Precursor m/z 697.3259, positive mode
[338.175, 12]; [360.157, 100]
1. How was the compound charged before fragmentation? [2M+Na]+
2. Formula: C21H23NO3
3. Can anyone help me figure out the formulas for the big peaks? 360.157 C21H23NNaO3+
4. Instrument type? Bruker timsTOF Pro 2
5. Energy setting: 40 eV
6. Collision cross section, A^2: 256.0
